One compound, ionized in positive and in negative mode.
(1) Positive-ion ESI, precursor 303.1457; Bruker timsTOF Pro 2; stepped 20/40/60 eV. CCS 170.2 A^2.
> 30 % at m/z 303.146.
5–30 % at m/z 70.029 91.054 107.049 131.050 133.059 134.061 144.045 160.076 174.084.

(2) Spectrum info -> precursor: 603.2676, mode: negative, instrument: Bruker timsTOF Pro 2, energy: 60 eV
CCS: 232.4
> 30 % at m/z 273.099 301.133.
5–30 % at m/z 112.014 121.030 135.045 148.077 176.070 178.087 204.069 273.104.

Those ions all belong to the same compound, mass 302.1384 from 303.1457 as [M+H]+, 302.1374 from 603.2676 as [2M-H]-.
formula: C15H18N4O3
fragments: from the [M+H]+ precursor, 144.045 C9H6NO+, 134.061 C8H8NO+, 107.049 C7H7O+, 91.054 C7H7+, 70.029 C3H4NO+
smiles: CCn1nncc1C(=O)N1CCOC(c2cccc(O)c2)C1
